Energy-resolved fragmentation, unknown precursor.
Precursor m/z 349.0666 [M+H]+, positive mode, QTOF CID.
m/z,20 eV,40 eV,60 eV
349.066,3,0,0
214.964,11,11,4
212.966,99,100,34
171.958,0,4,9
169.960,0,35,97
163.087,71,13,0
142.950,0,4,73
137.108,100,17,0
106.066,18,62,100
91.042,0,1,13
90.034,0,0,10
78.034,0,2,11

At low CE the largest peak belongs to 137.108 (C8H13N2+); by high CE, 106.066 (C7H8N+) is largest.
- MolecularFormula: C15H17BrN4O
- Candidate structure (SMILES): Cc1nc(NC(=O)N(C)C(C)c2ccccn2)ccc1Br
